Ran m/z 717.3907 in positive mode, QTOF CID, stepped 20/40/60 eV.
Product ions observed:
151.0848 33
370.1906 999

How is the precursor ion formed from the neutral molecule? [2M+Na]+. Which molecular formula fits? C19H26FN3O2. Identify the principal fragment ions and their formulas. 370.1906 C19H26FN3NaO2+, 151.0848 C6H12N2NaO+. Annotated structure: NC(=O)C1CCN(C(=O)NC(c2ccccc2F)C2CCCC2)CC1.
